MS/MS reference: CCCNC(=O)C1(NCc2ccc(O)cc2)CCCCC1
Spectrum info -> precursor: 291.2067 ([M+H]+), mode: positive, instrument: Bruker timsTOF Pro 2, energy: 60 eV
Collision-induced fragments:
* mz: 77.0385; rel_int: 41; ann: C6H5+
* mz: 79.0544; rel_int: 12; ann: C6H7+
* mz: 81.0700; rel_int: 11; ann: C6H9+
* mz: 98.0967; rel_int: 44; ann: C6H12N+
* mz: 107.0494; rel_int: 100; ann: C7H7O+
Collision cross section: 176.3
